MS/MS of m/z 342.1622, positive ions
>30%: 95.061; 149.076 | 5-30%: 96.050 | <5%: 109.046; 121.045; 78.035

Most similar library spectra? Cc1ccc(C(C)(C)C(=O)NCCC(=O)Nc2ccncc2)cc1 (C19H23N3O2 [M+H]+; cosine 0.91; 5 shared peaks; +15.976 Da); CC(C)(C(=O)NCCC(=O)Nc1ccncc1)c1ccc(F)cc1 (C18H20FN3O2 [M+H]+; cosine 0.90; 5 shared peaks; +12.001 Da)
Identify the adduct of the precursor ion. [M+H]+
So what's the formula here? C19H20FN3O2
Peak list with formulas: 149.076 C10H10F+; 121.045 C8H6F+; 109.046 C7H6F+
What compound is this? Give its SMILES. O=C(CCNC(=O)C1(c2cccc(F)c2)CCC1)Nc1ccncc1
Instrument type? Bruker timsTOF Pro 2
Energy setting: 40 eV
Collision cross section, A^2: 181.4
